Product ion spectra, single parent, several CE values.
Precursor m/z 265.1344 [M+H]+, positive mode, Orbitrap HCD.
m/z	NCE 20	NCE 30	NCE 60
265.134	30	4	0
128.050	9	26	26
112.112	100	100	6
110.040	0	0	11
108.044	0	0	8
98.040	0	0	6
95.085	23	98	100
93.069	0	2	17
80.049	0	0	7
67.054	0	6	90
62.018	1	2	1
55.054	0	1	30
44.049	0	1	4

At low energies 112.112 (C7H14N+) dominates the spectrum; 95.085 (C7H11+) does so at high energies.
- Determine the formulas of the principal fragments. 112.112 C7H14N+; 110.040 C6H5FN+; 95.085 C7H11+; 93.069 C7H9+; 67.054 C5H7+; 55.054 C4H7+
- Composition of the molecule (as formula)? C14H17FN2O2
- Inferred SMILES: c12cccc(F)c1nc(NCC1(O)CCCCC1)o2
